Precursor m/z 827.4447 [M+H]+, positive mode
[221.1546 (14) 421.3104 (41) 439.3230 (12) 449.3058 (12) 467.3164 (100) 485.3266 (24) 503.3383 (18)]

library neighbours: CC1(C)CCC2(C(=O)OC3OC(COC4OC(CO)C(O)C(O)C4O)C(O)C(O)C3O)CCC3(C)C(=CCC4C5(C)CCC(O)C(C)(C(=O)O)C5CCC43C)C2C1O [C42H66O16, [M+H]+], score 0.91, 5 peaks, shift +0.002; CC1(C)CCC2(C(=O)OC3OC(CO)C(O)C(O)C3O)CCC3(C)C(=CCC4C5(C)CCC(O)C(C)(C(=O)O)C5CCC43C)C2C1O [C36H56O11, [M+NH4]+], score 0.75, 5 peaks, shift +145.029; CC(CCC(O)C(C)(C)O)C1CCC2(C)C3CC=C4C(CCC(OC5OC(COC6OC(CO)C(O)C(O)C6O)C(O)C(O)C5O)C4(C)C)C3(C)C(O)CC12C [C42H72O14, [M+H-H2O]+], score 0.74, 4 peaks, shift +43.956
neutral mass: 826.4351
formula: C42H66O16
class: Lipids and lipid-like molecules > Prenol lipids > Terpene glycosides
smiles: CC1CCC2(C(=O)OC3OC(COC4OC(CO)C(O)C(O)C4O)C(O)C(O)C3O)CCC3(C)C(=CCC4C5(C)CCC(O)C(C)(C(=O)O)C5CCC43C)C2C1(C)O
instrument: Orbitrap ID-X
collision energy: NCE 20%
